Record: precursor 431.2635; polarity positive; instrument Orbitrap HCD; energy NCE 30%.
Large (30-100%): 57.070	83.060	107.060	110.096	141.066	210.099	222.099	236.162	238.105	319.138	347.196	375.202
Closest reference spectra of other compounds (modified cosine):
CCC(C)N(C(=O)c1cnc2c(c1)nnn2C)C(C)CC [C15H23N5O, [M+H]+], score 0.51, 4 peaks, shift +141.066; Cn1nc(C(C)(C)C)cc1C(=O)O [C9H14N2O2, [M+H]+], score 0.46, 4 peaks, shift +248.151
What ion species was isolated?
[M+H]+
Suggest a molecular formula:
C19H30N10O2
How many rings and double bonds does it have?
10
Name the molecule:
BTTAA
Please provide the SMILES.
c1(CN(Cc2cn(C(C)(C)C)nn2)Cc2cn(C(C)(C)C)nn2)cn(CC(=O)O)nn1
